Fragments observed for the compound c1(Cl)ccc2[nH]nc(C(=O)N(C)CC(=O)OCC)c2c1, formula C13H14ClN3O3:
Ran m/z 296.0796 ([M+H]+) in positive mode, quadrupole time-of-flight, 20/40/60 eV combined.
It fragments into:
>30% at m/z 123.996 / 179.001 [C8H4ClN2O+].
5-30% at m/z 116.038 / 118.087 [C5H12NO2+] / 123.001 / 151.007 [C7H4ClN2+] / 222.043 [C10H9ClN3O+] / 250.038 [C11H9ClN3O2+].
CCS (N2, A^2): 165.6
